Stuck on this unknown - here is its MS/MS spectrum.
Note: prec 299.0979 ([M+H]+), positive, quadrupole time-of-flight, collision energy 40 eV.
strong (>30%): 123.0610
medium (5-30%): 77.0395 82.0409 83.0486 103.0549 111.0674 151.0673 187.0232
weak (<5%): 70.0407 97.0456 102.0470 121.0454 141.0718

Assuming [M+H]+, what neutral mass results? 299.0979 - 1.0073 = 298.0906 Da.
44 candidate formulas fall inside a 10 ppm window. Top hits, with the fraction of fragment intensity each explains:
C10H9F3N8 +1.3 ppm, 99%
C9H16F2N4O3S -1.7 ppm, 100%
C12H15FN4O2S +2.2 ppm, 100%
C7H10F4N8O -2.5 ppm, 100%
C17H12F2N2O -3.8 ppm, 100%
Same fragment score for C12H15FN4O2S and C7H10F4N8O; reported formula C12H15FN4O2S (error +2.2 ppm, RDBE 7).
So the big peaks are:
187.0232 C8H8FO2S+, loss of C4H8N4
123.0610 C8H8F+, loss of C4H8N4O2S
Product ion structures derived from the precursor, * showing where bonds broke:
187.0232 *S(=O)(=O)c1cc(C)c(F)c(C)c1
123.0610 *c1cc(C)c(F)c(C)c1
Pretty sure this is Cc1cc(S(=O)(=O)N(C)Cc2nnc[nH]2)cc(C)c1F - formula checks out as C12H15FN4O2S.
